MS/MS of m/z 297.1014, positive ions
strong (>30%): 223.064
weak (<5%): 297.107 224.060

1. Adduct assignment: [M+H]+
2. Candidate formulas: C14H17ClN2O3 (+4.6 ppm), C14H17ClF4 (-4.6 ppm), C7H14ClFN8O2 (+9.8 ppm); 43 CHNOPSFCl formulas within 10 ppm
3. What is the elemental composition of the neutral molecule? C14H17ClN2O3
4. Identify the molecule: ethyl 2-{[2-chloro-5-(2-oxopyrrolidin-1-yl)phenyl]amino}acetate
5. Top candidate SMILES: CCOC(=O)CNc1cc(N2CCCC2=O)ccc1Cl
6. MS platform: Bruker timsTOF Pro 2
7. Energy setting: 20 eV
